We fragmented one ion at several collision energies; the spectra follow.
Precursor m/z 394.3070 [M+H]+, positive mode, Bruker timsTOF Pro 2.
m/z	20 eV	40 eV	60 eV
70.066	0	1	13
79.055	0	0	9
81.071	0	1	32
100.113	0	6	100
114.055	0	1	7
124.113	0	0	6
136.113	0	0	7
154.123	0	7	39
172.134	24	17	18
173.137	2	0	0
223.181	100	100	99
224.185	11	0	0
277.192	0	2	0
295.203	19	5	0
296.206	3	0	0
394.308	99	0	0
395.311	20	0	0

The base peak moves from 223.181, C13H23N2O+, at the lowest energy to 100.113, C6H14N+, at the highest.
FRAGMENTS	295.203 C16H27N2O3+; 223.181 C13H23N2O+; 172.134 C9H18NO2+; 154.123 C9H16NO+; 100.113 C6H14N+; 81.071 C6H9+; 70.066 C4H8N+
FORMULA	C22H39N3O3
SMILES	O1CCC(O)C(C2CCCN2C(=O)NC2CCC(N3CCC(C)CC3)CC2)C1
